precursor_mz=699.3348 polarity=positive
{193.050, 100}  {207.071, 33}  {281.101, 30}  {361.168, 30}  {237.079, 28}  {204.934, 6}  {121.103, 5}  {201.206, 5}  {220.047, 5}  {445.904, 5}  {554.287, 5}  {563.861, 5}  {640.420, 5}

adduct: [2M+Na]+
formula: C19H22N4O2
smiles: Cc1cccc(C(=O)Nc2cc(C(N)=O)ccc2N2CCCCC2)n1
instrument: Bruker timsTOF Pro 2
collision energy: 60 eV
ccs: 244.3
